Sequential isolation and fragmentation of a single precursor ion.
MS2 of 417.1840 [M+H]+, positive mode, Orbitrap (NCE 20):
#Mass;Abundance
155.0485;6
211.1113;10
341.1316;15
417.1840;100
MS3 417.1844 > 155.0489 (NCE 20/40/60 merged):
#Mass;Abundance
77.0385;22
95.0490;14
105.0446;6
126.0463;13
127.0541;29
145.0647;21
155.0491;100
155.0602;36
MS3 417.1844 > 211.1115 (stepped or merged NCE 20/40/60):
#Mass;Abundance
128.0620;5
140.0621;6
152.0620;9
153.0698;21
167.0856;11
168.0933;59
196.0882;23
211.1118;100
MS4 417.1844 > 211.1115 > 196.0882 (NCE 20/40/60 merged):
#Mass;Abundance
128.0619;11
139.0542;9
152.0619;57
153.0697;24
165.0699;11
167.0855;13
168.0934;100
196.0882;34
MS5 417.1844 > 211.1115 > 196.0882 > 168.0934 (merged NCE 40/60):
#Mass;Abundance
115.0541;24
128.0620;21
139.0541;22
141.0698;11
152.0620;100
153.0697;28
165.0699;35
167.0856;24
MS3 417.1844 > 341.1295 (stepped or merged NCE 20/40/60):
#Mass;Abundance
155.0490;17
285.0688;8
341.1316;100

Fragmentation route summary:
C22H29N2O4S+ -(C7H14N2O3S)-> C15H15O+ -(CH3)-> C14H12O+ -(CO)-> C13H12+
Question: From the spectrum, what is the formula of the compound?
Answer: C22H28N2O4S
Question: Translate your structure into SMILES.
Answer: COCCOC(=O)C1=C(C)N=C2SC(C)C(=O)N2C1c1ccc(C(C)(C)C)cc1
